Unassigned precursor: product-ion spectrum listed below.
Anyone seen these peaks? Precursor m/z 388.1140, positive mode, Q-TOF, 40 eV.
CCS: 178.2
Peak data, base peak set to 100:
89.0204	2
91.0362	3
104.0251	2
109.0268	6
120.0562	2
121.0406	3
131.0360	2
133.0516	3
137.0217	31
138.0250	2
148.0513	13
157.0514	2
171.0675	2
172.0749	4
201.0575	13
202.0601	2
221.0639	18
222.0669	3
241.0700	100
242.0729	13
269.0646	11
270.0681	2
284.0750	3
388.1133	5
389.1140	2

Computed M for [M+H]+: 388.1140 - 1.0073 = 387.1067
Of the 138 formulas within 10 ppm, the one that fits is C17H12F3N7O (+3.1 ppm, RDBE 14).
Can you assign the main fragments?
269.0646 C11H8F3N4O+, loss of C6H5N3
241.0700 C10H8F3N4+, loss of C7H5N3O
201.0575 C10H6FN4+, loss of C7H7F2N3O
148.0513 C7H6N3O+, loss of C10H7F3N4
109.0268 C4H4F3+, loss of C13H9N7O
These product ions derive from N#Cc1nccc(N2CCC(c3nc(-c4cccnc4)no3)(C(F)(F)F)C2)n1, molecular formula C17H12F3N7O.
